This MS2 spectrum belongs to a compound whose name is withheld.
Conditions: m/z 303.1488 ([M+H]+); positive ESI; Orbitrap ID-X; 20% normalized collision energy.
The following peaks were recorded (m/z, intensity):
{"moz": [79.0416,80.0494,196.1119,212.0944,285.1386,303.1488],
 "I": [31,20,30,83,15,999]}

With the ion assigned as [M+H]+, the free molecule has mass 303.1488 - 1.0073 = 302.1415.
Only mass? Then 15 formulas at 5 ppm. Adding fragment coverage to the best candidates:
C10H16F2N8O 0.0 ppm, 100%
C12H22N4O3S +0.9 ppm, 100%
C20H18N2O -1.3 ppm, 100%
Equal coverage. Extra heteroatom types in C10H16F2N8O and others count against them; C20H18N2O stands (-1.3 ppm, RDBE 13).
What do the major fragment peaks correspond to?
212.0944 C13H12N2O+, loss of C7H7
196.1119 C14H14N+, loss of C6H5NO
79.0416 C5H5N+, loss of C15H14NO
Result: N-benzyl-N-(4-methylphenyl)pyridine-4-carboxamide | C20H18N2O | Cc1ccc(N(Cc2ccccc2)C(=O)c2ccncc2)cc1
